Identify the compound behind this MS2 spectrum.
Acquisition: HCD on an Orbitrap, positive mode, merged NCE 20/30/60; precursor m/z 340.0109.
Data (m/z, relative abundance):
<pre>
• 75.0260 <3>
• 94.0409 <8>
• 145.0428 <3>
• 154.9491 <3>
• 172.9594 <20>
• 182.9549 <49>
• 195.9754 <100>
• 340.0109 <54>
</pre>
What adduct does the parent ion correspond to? [M+H]+
Which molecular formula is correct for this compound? C13H14BrN3OS
Proposed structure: C(C)(=NNC1=NC(=O)C(CC)S1)c1ccc(Br)cc1
